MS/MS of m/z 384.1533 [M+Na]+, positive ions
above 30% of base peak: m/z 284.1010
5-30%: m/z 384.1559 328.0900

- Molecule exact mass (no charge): 361.1638
- Which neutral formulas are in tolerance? C18H29ClFNOS (-0.4 ppm), C18H23N3O5 (+0.9 ppm), C20H25FNO2P (+9.4 ppm); 66 CHNOPSFCl formulas within 10 ppm
- Which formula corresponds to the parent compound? C18H23N3O5
- What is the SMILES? O=C(Nc1ccc2c(c1)oc(=O)n2C)C1CCN(C(=O)OC(C)(C)C)C1
- Instrument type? Bruker timsTOF Pro 2
- CE: 20 eV
- CCS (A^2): 200.1
